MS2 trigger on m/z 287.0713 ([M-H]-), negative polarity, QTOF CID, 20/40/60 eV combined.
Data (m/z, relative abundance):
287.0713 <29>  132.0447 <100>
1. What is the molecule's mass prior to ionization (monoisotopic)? 288.0778
2. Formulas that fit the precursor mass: C14H13ClN4O (+2.7 ppm), C8H15ClF2N4O3 (-5.2 ppm), C10H17N4O2PS (-8.4 ppm); 53 CHNOPSFCl formulas within 10 ppm
3. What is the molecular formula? C14H13ClN4O
4. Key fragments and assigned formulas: 132.0447 C8H6NO-
5. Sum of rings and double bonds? 10
6. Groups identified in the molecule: methoxy, benzene ring, pyridine, pyrazole, aryl chloride
7. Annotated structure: c12ncc(NCc3cc(Cl)cc(OC)c3)cc1cn[nH]2
